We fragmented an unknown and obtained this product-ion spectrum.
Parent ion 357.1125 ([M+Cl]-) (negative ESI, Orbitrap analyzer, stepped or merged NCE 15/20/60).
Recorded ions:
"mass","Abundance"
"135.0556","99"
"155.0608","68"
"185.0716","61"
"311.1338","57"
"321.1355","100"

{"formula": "C18H18N4O2", "smiles": "O=C(NCCn1cnc(C2CC2)cc1=O)c1ccc2cc[nH]c2c1"}
